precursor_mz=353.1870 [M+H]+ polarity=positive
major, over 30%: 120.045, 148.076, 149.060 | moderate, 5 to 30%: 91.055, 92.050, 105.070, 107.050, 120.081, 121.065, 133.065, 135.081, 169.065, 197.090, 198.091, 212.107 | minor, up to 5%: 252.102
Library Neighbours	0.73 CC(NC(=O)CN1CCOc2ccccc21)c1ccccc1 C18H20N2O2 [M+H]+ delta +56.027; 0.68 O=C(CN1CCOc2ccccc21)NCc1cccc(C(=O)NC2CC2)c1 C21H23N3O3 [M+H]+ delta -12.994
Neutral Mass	352.1787
Formula	C21H24N2O3
Fragments	149.060 C9H9O2+; 148.076 C9H10NO+; 135.081 C9H11O+; 120.081 C8H10N+; 120.045 C7H6NO+; 107.050 C7H7O+; 92.050 C6H6N+; 91.055 C7H7+
Diagnostic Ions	91.055 = benzyl/tropylium
Groups	amide; benzene ring
Smiles	CCOc1ccccc1CCC(=O)Nc1cccc(C(=O)NC2CC2)c1
Instrument	Bruker timsTOF Pro 2
Collision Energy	40 eV
Ccs	191.6
